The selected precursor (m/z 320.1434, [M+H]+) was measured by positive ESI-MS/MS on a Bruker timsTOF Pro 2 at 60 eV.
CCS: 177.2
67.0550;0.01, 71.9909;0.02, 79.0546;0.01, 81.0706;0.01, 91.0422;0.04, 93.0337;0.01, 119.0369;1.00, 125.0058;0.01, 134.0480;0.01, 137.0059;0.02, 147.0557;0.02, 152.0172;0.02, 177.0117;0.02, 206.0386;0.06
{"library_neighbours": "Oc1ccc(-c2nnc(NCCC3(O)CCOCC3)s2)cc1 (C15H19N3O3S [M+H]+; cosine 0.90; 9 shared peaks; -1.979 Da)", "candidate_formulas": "C12H24ClF2NO4 (-0.2 ppm), C16H18F5N (+0.6 ppm), C10H20F3N3O5 (+1.9 ppm), C16H21N3O2S (+2.1 ppm); 43 CHNOPSFCl formulas within 10 ppm", "formula": "C16H21N3O2S", "fragments": "206.0386 C9H8N3OS+", "groups": "phenol, alcohol, benzene ring", "smiles": "c1cc(-c2nnc(N3CCC(O)CC(C)(C)C3)s2)ccc1O"}
